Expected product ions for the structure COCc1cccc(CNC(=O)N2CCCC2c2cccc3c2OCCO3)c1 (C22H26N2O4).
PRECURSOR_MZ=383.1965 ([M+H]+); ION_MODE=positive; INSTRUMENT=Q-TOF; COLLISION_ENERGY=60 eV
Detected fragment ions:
(189.092,0.36)[C12H13O2+] (174.069,0.35)[C11H10O2+] (149.061,0.26)[C9H9O2+] (146.061,1.00)[C9H8NO+] (132.058,0.23)[C9H8O+] (131.050,0.20)[C9H7O+] (117.071,0.26)[C9H9+] (115.055,0.38)[C9H7+] (105.071,0.54)[C8H9+] (103.055,0.31)[C8H7+] (91.055,0.44)[C7H7+] (70.066,0.25)[C4H8N+]
CCS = 188.8
